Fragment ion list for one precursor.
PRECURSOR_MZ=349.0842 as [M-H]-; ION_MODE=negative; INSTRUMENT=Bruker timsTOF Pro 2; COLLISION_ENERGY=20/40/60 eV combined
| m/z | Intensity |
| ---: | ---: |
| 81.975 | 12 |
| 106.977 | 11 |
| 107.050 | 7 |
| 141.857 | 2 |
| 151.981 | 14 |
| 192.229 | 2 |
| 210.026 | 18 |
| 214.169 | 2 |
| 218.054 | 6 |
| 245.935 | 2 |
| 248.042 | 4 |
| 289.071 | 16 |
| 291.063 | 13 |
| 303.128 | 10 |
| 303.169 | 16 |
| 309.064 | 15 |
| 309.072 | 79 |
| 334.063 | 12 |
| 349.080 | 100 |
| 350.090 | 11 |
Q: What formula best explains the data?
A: C14H17F3N2O3S
Q: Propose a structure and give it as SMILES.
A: C1CC(C(=O)O)CCC1C(=O)N(C)Cc1nc(C(F)(F)F)cs1
